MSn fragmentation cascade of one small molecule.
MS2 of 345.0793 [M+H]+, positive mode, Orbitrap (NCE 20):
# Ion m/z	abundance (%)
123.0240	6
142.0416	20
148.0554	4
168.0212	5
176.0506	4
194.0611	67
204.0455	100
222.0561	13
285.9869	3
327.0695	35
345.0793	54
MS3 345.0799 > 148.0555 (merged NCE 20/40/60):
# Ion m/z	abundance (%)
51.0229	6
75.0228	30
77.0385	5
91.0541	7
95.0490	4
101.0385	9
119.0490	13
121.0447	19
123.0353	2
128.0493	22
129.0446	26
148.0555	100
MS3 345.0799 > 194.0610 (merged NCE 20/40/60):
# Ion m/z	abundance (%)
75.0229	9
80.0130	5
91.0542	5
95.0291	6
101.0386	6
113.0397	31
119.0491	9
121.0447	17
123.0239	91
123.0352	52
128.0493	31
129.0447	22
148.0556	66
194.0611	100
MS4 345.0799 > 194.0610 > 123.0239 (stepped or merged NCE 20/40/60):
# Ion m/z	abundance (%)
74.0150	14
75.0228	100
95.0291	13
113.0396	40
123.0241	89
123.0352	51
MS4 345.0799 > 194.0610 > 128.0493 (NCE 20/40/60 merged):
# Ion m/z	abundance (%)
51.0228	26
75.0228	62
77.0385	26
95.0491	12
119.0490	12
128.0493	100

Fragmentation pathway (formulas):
C18H15ClFN2O2+ -(C9H8ClNO2)-> C9H7FN+
FORMULA	C18H14ClFN2O2
SMILES	Cc1c(Cl)cccc1NC(=O)Cc1cc(-c2ccc(F)cc2)on1
